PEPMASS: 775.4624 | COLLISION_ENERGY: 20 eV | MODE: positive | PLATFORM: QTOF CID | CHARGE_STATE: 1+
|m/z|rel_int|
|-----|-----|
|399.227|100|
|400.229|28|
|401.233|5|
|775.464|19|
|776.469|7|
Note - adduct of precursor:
[2M+Na]+
Which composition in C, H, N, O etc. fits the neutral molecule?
C21H32N2O4
Unsaturation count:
7
